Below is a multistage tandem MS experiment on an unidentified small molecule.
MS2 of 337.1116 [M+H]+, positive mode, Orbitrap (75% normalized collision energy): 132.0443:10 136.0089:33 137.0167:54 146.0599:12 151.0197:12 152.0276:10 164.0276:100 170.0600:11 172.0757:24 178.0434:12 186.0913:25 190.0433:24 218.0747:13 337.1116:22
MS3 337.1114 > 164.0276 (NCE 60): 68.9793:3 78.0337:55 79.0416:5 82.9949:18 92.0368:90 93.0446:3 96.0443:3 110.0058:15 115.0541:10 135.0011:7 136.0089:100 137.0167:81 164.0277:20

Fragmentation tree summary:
C18H17N4OS+ -(C11H11NO)-> C7H6N3S+
What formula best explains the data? C18H16N4OS
Putative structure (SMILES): c1ccc2oc(C3CCCN(c4nc5cnccc5s4)C3)nc2c1
